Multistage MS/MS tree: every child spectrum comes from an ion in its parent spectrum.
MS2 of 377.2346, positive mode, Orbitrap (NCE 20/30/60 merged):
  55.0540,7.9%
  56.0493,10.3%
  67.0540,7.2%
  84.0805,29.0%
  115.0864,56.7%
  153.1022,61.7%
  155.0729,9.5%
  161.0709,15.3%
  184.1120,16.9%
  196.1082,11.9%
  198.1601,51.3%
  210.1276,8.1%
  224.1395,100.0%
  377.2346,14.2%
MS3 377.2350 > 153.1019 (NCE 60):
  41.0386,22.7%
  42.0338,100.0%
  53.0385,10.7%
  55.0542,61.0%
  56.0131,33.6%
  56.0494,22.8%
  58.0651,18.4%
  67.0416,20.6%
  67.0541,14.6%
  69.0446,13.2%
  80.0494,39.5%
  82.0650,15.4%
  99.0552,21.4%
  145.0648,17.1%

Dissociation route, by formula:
C20H30FN4O2+ -(C12H17FN2O)-> C8H13N2O+
- Give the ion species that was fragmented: [M+H]+
- Formula: C20H29FN4O2
- Assigned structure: CCN1CCN(C2CCN(C(=O)NC(C)Cc3ccccc3F)CC2)C1=O
